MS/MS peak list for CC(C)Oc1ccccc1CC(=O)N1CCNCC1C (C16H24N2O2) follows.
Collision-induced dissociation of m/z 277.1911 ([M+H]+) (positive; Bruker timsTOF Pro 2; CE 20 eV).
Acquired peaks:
101.108 / 56;
107.050 / 4;
135.045 / 24;
217.134 / 100;
235.143 / 3;
277.192 / 37
Ion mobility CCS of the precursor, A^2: 166.3
